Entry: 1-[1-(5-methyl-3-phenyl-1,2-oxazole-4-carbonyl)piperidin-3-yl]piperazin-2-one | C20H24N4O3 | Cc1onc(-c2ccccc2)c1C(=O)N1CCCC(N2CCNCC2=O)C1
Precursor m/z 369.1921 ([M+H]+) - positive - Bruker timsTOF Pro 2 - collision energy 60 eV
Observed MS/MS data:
MZ: 144.045 116.050 77.039 84.081 89.039
rel_int: 100 22 18 3 2
assignment: [C9H6NO+] [C8H6N+] [C6H5+] [C5H10N+] -
